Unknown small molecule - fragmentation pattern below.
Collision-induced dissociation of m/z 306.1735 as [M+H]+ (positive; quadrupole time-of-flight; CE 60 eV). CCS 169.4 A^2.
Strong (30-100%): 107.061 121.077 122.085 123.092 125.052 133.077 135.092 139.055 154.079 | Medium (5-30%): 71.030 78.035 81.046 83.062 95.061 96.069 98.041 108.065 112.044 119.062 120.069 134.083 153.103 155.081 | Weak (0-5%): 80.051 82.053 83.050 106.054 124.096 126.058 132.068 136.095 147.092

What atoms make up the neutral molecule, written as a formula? C15H20FN5O
Tentative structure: CCc1ncnc(NCC2CCOC2c2nccn2C)c1F
